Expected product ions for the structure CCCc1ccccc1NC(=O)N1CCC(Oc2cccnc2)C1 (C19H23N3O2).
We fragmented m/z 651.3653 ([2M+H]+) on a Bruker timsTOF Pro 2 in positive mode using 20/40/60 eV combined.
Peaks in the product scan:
96.045 <10>
120.046 <2>
163.052 <3>
191.083 <29>
231.150 <11>
326.187 <100>
Ion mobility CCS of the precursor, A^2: 250.4
